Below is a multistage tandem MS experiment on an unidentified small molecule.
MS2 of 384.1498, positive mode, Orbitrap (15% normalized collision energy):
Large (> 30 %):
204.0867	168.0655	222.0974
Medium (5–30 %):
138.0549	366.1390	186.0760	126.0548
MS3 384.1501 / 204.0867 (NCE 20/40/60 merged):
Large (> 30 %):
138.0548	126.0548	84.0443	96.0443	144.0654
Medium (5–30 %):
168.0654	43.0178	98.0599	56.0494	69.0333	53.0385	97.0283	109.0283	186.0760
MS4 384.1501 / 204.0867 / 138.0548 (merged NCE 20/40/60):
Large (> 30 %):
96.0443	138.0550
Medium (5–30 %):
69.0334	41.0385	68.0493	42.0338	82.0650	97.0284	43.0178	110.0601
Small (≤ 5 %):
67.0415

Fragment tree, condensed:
C14H26NO11+, minus C6H12O6 gives C8H14NO5+, minus CH6O3 gives C7H8NO2+
adduct: [M+H]+
formula: C14H25NO11
smiles: CC(=O)NC1C(O)OC(CO)C(OC2OC(CO)C(O)C(O)C2O)C1O
name: N-acetyllactosamine
